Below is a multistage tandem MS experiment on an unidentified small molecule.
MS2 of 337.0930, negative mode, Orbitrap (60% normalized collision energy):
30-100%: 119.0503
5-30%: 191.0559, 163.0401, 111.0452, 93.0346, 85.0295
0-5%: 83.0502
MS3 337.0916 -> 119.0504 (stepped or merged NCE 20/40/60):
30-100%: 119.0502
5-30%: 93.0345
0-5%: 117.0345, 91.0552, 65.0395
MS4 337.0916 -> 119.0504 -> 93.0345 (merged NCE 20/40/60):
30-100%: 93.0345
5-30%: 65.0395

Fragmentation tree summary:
C16H17O8- -(C8H10O7)-> C8H7O- -(C2H2)-> C6H5O-
In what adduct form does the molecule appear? [M-H]-. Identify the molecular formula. C16H18O8. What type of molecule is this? Organooxygen compounds / Alcohols and polyols. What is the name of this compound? 3-p-coumaroylquinic acid. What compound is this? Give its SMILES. O=C(C=Cc1ccc(O)cc1)OC1CC(O)(C(=O)O)CC(O)C1O.
